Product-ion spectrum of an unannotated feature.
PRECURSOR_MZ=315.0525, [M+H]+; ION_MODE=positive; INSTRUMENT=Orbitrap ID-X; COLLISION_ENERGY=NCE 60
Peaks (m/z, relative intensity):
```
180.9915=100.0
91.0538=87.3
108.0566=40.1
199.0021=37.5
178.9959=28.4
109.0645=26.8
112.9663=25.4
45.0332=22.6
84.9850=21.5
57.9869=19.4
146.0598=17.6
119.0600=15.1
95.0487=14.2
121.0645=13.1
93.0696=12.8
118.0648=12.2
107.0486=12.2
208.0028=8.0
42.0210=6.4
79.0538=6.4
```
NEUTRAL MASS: 314.0449
PRECURSOR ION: C12H10F3N4OS+
FRAGMENTS: 121.0645 C8H9O+; 109.0645 C7H9O+; 107.0486 C7H7O+; 95.0487 C6H7O+; 93.0696 C7H9+; 91.0538 C7H7+; 79.0538 C6H7+
FORMULA: C12H9F3N4OS
RDBE: 9
GROUPS: benzene ring; trifluoromethyl
SMILES: Cc1cccc(OCc2nn3c(C(F)(F)F)nnc3s2)c1
NAME: 6-[(3-methylphenoxy)methyl]-3-(trifluoromethyl)-[1,2,4]triazolo[3,4-b][1,3,4]thiadiazole
